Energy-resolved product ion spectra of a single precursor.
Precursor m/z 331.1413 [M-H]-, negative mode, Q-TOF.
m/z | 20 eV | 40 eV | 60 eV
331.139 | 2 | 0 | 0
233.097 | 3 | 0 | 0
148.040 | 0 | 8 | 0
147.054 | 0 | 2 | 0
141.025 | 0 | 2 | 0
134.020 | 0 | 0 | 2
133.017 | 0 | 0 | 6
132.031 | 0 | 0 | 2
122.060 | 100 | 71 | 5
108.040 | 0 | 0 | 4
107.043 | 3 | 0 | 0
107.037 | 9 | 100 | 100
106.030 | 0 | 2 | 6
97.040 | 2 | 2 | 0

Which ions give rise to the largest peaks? 122.060 C7H8NO-. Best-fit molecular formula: C16H20N4O4. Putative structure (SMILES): COc1cc(CC(=O)NC2COCC2Oc2cnn(C)c2)ccn1.
